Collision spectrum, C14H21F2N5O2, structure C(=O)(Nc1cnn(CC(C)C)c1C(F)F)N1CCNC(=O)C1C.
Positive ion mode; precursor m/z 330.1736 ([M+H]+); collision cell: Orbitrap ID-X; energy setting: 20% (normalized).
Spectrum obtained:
INTENSE (over 30%): 98.0601 [C5H8NO+], 113.0710 [C5H9N2O+], 290.1615 [C14H20N5O2+] | MODERATE (5 to 30%): 87.0917 [C4H11N2+], 193.1086 [C9H13N4O+], 262.1665 [C13H20N5O+], 310.1678 [C14H21FN5O2+] | FAINT (up to 5%): 115.0866 [C5H11N2O+], 141.0660 [C6H9N2O2+], 219.1243 [C11H15N4O+]
